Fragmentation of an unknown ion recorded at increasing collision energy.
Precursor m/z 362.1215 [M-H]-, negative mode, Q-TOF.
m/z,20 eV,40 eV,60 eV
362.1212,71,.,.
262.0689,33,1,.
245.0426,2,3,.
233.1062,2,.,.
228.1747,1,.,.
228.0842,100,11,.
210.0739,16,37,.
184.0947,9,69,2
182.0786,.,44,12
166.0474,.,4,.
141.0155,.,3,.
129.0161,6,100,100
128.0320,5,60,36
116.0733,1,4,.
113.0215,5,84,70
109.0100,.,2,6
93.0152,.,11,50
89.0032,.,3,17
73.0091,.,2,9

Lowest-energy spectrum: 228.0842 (C11H12F2NO2-) on top. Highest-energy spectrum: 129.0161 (C6H3F2O-) on top.
Candidate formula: C19H19F2NO4. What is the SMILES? CC(CNC(=O)C(Oc1ccc(F)c(F)c1)c1ccccc1)CC(=O)O.
